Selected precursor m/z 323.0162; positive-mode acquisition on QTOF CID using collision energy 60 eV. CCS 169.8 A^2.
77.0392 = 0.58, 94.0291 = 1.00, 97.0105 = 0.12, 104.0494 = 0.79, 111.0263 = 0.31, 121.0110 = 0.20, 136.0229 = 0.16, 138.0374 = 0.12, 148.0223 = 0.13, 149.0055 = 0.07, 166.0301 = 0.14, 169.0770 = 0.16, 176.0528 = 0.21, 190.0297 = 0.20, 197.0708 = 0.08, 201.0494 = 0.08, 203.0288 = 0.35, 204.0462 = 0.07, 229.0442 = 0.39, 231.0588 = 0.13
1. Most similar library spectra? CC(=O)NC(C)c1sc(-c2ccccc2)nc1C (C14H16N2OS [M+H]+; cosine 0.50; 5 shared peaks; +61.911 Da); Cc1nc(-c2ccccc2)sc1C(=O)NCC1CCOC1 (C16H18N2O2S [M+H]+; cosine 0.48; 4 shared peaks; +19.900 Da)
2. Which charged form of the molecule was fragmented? [M+H]+
3. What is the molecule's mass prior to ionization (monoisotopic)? 322.0082
4. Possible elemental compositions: C7H7ClF4N4O4 (-0.8 ppm), C13H10N2O4S2 (+2.3 ppm), C9H6F3N4O4P (+3.3 ppm), C8H10F4N2O3S2 (+6.3 ppm); 100 CHNOPSFCl formulas within 10 ppm
5. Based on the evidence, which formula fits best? C13H10N2O4S2
6. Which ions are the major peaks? 231.0588 C12H11N2OS+, 229.0442 C12H9N2OS+, 203.0288 C10H7N2OS+
7. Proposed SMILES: O=c1[nH]c(-c2ccco2)nc2sc3c(c12)CCS(=O)(=O)C3
8. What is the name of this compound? 5-(furan-2-yl)-8,11lambda6-dithia-4,6-diazatricyclo[7.4.0.0,2,7]trideca-1(9),2(7),5-triene-3,11,11-trione
